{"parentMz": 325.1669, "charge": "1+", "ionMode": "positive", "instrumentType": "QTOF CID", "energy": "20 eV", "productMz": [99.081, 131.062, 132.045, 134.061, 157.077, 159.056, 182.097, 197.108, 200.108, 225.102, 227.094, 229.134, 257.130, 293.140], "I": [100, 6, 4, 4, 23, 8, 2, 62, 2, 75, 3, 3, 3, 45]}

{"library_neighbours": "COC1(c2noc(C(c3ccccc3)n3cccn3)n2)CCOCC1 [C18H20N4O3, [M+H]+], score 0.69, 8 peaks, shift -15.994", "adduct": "[M+H]+", "candidate_formulas": "C15H21FN4O3 (-0.4 ppm), C18H20N4O2 (+3.1 ppm), C18H28OS2 (+4.5 ppm), C13H18F2N8 (-8.1 ppm); 33 CHNOPSFCl formulas within 10 ppm", "formula": "C18H20N4O2", "rdbe": "11", "groups": "methoxy; benzene ring; pyrazole", "name": "3-(1-methoxycyclopentyl)-5-[phenyl(1H-pyrazol-1-yl)methyl]-1,2,4-oxadiazole", "smiles": "COC1(c2noc(C(c3ccccc3)n3cccn3)n2)CCCC1"}
